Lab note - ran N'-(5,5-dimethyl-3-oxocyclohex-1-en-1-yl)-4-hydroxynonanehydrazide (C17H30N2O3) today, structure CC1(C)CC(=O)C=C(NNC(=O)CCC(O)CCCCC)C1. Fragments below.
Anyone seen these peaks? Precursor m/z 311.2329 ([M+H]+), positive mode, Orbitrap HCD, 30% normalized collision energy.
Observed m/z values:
- high [>30%]: 293.2224 155.1179
- mid [5-30%]: 311.2332 181.0974 140.1070 138.0914 83.0491
- low [<5%]: 275.2120 139.1118 121.1012 110.0965 93.0696 71.0854 69.0698
